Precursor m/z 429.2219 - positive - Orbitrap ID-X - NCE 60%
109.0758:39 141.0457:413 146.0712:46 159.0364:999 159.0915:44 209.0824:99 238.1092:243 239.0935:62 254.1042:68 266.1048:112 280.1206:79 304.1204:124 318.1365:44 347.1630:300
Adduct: [M+H]+
Neutral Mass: 428.2136
Formula: C22H26F2N6O
Fragments: 347.1630 C19H19N6O+, 318.1365 C18H16N5O+, 159.0364 C6H5F2N2O+, 146.0712 C8H8N3+, 109.0758 C6H9N2+
Smiles: CC(C)n1c(N2CC3CN(C(=O)c4cn(C)nc4C(F)F)CC3C2)nc2ccccc21
